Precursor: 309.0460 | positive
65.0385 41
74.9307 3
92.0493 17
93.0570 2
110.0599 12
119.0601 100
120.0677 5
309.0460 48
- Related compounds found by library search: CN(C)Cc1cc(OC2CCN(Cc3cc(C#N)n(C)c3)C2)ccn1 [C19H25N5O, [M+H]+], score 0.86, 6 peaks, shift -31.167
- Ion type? [M+H]+
- So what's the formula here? C14H13ClN2O2S
- Precursor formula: C14H14ClN2O2S+
- For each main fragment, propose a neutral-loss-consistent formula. 120.0677 C7H8N2+; 119.0601 C7H7N2+; 92.0493 C6H6N+
- What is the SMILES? C1c2cccnc2CN1S(=O)(=O)c1cc(Cl)ccc1C
- Instrument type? Orbitrap ID-X, MSn scans merged into one pseudo-MS2
- Which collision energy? stepped or merged NCE 20/30/40/60
